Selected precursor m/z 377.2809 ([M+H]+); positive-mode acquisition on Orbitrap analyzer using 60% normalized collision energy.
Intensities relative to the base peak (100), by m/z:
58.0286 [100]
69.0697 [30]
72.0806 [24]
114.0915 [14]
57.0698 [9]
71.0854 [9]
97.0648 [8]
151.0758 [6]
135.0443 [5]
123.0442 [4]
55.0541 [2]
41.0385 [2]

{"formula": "C22H36N2O3", "smiles": "CCOc1cc(CNC2CCC(C)CC2)ccc1OCC(=O)NC(C)(C)C", "name": "N-tert-butyl-2-(2-ethoxy-4-{[(4-methylcyclohexyl)amino]methyl}phenoxy)acetamide"}
